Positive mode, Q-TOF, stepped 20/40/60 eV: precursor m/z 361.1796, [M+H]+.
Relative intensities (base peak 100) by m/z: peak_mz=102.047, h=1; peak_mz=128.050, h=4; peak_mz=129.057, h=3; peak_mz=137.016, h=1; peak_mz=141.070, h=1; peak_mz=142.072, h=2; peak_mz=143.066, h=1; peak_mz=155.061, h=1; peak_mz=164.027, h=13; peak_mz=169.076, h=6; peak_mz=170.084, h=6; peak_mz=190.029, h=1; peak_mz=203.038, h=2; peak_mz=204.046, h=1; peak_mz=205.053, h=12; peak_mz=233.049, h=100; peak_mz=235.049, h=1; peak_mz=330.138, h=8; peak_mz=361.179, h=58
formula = C19H25ClN4O
smiles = CNCC1CCCN(C(=O)c2ccc(-n3nc(C)c(Cl)c3C)cc2)C1
